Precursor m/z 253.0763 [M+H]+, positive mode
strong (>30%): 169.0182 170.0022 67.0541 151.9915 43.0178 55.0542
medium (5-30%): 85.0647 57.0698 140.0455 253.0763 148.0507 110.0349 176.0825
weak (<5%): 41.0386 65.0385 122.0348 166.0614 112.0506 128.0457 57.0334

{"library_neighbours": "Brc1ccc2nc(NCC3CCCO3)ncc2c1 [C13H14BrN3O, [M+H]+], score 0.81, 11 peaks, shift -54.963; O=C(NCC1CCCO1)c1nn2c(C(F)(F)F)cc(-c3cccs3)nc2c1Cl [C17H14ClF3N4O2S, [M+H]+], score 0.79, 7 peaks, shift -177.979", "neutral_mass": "252.0681", "formula": "C10H12N4O2S", "diagnostic_ions": "57.0698 = butyl cation", "smiles": "C1(Cn2c(=S)[nH]c(=O)c3[nH]cnc32)CCCO1", "instrument": "Orbitrap ID-X", "collision_energy": "NCE 45%"}
